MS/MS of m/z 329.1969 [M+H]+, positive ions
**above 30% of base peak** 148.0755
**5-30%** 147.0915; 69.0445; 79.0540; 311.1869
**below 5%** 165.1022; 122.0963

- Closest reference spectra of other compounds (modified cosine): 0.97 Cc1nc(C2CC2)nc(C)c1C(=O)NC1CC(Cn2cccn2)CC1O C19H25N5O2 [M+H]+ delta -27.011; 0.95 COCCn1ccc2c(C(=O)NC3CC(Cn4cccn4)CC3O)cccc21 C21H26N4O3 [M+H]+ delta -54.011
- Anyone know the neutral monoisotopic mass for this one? 328.1899
- Formulas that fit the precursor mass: C18H24N4O2 (-0.9 ppm), C9H26FN8O2P (-1.3 ppm), C13H25ClN8 (+1.7 ppm), C13H24F4N4O (+3.0 ppm); 16 CHNOPSFCl formulas within 5 ppm
- Assigned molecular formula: C18H24N4O2
- What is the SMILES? C1(O)CC(Cn2cccn2)CC1NC(=O)c1cc2n(c1)CCCC2
- Which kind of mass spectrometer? Orbitrap ID-X
- Collision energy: NCE 30
